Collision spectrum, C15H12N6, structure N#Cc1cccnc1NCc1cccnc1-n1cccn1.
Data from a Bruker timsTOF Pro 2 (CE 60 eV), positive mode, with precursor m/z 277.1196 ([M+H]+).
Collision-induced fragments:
30-100%: 104.050; 131.061
5-30%: 77.040 [C6H5+]; 78.035 [C5H4N+]; 91.042 [C6H5N+]; 118.053; 156.056 [C9H6N3+]; 157.064 [C9H7N3+]; 158.071 [C9H8N3+]
0-5%: 102.034; 103.055; 114.034; 129.045 [C8H5N2+]; 130.053; 141.045 [C9H5N2+]
